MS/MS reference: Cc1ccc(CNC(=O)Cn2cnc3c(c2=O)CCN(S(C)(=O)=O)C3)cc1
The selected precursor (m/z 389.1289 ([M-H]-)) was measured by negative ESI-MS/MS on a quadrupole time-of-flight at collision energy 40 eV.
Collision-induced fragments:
63.963 (15), 78.987 (100), 150.067 (8), 228.044 (25)
